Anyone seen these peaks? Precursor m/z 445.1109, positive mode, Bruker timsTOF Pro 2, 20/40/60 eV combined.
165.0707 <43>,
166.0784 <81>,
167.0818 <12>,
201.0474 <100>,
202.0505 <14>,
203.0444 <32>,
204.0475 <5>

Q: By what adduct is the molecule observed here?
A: [M+H]+
Q: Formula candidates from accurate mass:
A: C12H26ClN8O2PS2 (-2.3 ppm), C21H21ClN4O3S (+3.0 ppm), C14H21ClF3N6O3P (-3.9 ppm), C9H18ClF5N10OS (+9.4 ppm), C16H17N10O2PS (+9.4 ppm); 341 CHNOPSFCl formulas within 10 ppm
Q: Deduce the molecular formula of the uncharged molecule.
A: C21H21ClN4O3S
Q: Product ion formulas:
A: 166.0784 C13H10+, 165.0707 C13H9+
Q: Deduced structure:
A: CN(C)S(=O)(=O)c1ccc(NC(=O)NC(c2ccccc2)c2cccc(Cl)c2)nc1
